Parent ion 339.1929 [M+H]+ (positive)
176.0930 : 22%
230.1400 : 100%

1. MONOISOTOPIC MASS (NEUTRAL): 338.1855
2. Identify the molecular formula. C18H22N6O
3. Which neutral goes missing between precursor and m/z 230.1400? C6H7NO
4. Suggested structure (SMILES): Cc1cccc(OCC2CCCN(c3ncnc4c3ncn4C)C2)n1
5. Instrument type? Orbitrap ID-X
6. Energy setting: NCE 30%
